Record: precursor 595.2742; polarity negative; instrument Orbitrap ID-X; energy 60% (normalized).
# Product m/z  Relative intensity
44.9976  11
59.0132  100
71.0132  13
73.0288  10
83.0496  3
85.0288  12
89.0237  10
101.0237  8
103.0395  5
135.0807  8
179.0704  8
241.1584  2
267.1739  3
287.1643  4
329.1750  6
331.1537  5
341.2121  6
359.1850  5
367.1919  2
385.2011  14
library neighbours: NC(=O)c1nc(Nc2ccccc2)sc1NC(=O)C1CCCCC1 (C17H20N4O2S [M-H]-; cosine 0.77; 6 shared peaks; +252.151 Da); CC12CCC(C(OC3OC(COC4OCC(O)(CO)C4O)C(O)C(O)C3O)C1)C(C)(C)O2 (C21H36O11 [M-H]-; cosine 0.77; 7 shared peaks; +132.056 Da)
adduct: [M+HCOO]-
candidate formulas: C17H40ClFN10O7 (+1.1 ppm), C31H44F2O2S2 (+1.7 ppm), C29H42O10 (-3.3 ppm); 167 CHNOPSFCl formulas within 5 ppm
formula: C29H42O10
diagnostic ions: 59.0132 = acetate or sugar cross-ring ion
class: Lipids and lipid-like molecules > Steroids and steroid derivatives
np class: Terpenoids / Steroids / Cardenolides
smiles: CC1OC(OC2CCC3(C=O)C4CCC5(C)C(C6=CC(=O)OC6)CCC5(O)C4CCC3(O)C2)C(O)C(O)C1O
name: Convallatoxin
